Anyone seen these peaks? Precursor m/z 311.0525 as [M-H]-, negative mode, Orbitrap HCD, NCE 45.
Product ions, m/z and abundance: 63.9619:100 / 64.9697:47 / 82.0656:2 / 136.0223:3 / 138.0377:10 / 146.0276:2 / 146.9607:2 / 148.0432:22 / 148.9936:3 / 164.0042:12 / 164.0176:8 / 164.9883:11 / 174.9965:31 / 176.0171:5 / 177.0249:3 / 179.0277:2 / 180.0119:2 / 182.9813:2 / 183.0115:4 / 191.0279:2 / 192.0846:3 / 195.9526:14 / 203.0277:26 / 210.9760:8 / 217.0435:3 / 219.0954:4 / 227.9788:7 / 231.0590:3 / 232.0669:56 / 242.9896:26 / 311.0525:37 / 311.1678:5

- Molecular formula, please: C13H16N2O3S2
- State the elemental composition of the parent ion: C13H15N2O3S2-
- Fragmentation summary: 242.9896 C8H7N2O3S2-, 210.9760 C8H5NO2S2-, 195.9526 C7H2NO2S2-, 164.0176 C8H6NOS-, 148.0432 C5H10NO2S-, 138.0377 C7H8NS-, 64.9697 HO2S-, 63.9619 O2S-
- Which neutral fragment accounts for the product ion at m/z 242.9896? C5H8
- Structural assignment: Cn1c(=O)sc2cc(S(=O)(=O)NC3CCCC3)ccc21
- Proposed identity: N-cyclopentyl-3-methyl-2-oxo-2,3-dihydro-1,3-benzothiazole-6-sulfonamide
